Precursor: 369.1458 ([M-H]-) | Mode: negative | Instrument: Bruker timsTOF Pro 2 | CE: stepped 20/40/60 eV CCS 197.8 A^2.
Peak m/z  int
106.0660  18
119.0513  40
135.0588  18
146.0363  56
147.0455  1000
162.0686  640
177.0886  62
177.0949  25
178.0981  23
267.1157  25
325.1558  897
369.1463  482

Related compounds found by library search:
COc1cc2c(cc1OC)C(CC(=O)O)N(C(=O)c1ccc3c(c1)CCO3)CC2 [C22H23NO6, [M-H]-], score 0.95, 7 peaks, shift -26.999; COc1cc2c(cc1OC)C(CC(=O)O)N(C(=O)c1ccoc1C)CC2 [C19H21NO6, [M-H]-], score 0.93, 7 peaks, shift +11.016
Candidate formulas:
C20H22N2O5 (+0.6 ppm), C13H22N8O3S (-1.3 ppm), C10H23FN8O4S (-4.4 ppm), C13H19FN8O4 (+4.7 ppm), C16H28ClFO6 (-7.5 ppm); 91 CHNOPSFCl formulas within 10 ppm
Formula:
C20H22N2O5
Formula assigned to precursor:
C20H21N2O5-
Substructure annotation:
carboxylic acid, amide, methoxy, benzene ring, pyridine
Candidate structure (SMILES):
COc1cc2c(cc1OC)C(CC(=O)O)N(C(=O)c1cccc(C)n1)CC2
